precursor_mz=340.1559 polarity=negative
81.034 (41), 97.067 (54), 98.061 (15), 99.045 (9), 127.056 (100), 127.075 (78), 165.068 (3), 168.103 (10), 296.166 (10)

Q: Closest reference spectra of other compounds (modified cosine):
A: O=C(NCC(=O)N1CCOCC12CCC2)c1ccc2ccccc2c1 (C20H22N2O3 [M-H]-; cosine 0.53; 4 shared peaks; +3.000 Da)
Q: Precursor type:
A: [M-H]-
Q: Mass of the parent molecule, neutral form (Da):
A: 341.1627
Q: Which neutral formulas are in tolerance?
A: C13H29ClN3O3P (-1.0 ppm), C20H23NO4 (+1.4 ppm), C14H29Cl2N3O2 (-1.5 ppm), C21H19N5 (-2.5 ppm), C15H23F4NO3 (+5.2 ppm); 41 CHNOPSFCl formulas within 10 ppm
Q: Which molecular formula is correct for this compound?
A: C20H23NO4
Q: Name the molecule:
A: rac-(2R,3R,5R)-3-methyl-5-{[2-(naphthalen-2-yl)propan-2-yl]carbamoyl}oxolane-2-carboxylic acid
Q: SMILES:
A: C(=O)(NC(C)(C)c1ccc2ccccc2c1)C1CC(C)C(C(=O)O)O1
Q: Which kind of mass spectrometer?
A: Bruker timsTOF Pro 2
Q: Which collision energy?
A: 60 eV
Q: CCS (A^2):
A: 186.0
